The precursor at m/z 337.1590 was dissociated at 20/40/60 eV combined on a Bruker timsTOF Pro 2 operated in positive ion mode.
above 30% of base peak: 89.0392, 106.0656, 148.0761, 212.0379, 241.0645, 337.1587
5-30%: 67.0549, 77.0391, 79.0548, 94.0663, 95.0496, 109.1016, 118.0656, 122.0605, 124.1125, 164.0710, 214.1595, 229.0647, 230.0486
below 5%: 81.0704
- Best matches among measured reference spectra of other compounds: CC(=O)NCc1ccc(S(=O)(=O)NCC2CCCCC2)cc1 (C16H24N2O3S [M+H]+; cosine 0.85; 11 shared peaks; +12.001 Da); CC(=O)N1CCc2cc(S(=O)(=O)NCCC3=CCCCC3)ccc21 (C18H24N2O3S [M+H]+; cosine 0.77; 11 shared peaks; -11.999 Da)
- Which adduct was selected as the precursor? [M+H]+
- Monoisotopic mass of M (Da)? 336.1508
- So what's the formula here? C17H24N2O3S
- Structurally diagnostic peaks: 77.0391 = phenyl
- Putative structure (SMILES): CC(=O)NCc1ccc(S(=O)(=O)N2CC3(CCCCC3)C2)cc1
